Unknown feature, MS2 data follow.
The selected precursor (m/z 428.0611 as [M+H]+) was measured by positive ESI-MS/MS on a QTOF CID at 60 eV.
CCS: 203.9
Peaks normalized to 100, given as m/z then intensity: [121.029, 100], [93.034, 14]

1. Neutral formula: C20H18BrN3O3
2. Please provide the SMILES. O=C(NCc1noc(-c2cccc(Br)c2)n1)c1ccc(OCC2CC2)cc1
